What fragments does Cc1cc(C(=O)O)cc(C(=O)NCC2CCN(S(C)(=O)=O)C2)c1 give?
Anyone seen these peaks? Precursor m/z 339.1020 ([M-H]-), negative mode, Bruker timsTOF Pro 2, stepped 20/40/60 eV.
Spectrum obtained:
339.103/100 | 295.113/28 | 217.136/73 | 134.061/14 | 125.072/3 | 93.998/11 | 78.986/10 | 78.974/2 | 63.964/2
CCS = 180.4
